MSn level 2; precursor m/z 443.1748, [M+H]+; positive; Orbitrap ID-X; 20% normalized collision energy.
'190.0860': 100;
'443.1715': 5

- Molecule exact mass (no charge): 442.1675
- Possible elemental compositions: C22H26N4O4S (+0.1 ppm), C15H32ClN6O3PS (-1.7 ppm), C11H26ClF3N8O5 (+1.9 ppm), C23H19FN8O (+2.1 ppm), C22H29ClF2N2OS (+4.1 ppm); 108 CHNOPSFCl formulas within 5 ppm
- Empirical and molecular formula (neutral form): C22H26N4O4S
- Annotate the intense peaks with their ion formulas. 190.0860 C11H12NO2+
- In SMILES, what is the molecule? O=C(NCCN1c2ccccc2N(C2CC2)S1(=O)=O)c1ccc(N2CCOCC2)cc1
